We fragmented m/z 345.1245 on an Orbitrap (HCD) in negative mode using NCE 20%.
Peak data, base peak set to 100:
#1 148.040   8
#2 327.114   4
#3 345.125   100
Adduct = [M-H]-
Neutral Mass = 346.1317
Formula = C21H18N2O3
Fragments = 327.114 C21H15N2O2-; 148.040 C8H6NO2-
Smiles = Cc1cccc(O)c1NC(=O)c1cncc(-c2ccc3c(c2)CCO3)c1
